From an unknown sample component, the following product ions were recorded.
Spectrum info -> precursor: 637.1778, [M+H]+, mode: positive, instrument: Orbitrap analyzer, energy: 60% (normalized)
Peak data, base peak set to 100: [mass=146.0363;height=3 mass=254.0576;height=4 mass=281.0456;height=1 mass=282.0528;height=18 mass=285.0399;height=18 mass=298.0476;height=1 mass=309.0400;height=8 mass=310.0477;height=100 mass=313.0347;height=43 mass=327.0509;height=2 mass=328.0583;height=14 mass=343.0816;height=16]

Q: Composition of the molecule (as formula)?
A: C29H32O16
Q: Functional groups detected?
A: alcohol; methoxy; glycoside; benzene ring
Q: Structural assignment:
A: o1cc(-c2ccc3c(c2)OCO3)c(=O)c2c(OC)c(OC)c(OC3OC(COC4OCC(O)(CO)C4O)C(O)C(O)C3O)cc12
